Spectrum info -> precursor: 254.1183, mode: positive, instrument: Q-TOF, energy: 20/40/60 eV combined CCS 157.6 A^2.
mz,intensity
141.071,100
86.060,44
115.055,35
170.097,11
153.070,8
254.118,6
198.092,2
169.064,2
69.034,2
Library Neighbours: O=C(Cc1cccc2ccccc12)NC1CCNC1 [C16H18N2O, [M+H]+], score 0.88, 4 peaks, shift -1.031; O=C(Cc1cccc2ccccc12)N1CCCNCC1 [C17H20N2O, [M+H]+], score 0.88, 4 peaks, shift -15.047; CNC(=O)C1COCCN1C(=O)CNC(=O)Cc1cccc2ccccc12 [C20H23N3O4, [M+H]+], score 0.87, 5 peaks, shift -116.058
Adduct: [M+H-H2O]+
Candidate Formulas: C10H23Cl2N3O (-0.8 ppm), C7H19FN5O3P (+2.3 ppm), C16H17NO3 (+2.7 ppm), C9H14FN7O2 (+8.4 ppm), C13H21NO3S (-9.7 ppm); 20 CHNOPSFCl formulas within 10 ppm
Formula: C16H17NO3
Fragments: 170.097 C12H12N+; 141.071 C11H9+; 86.060 C4H8NO+
Smiles: CC(CNC(=O)Cc1cccc2ccccc12)C(=O)O
